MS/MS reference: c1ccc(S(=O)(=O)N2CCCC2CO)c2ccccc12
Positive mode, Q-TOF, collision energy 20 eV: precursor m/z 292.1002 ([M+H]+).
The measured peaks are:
BIG PEAKS (> 30 %): 84.082 [C5H10N+] 127.055 [C10H7+] 191.017 [C10H7O2S+] 274.090 [C15H16NO2S+] 292.101 [C15H18NO3S+] | MID-SIZE PEAKS (5–30 %): 100.076 [C5H10NO+] 129.071 [C10H9+] 143.050 145.065 155.062 164.039 [C5H10NO3S+] 220.044 [C11H10NO2S+]
CCS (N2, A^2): 158.6
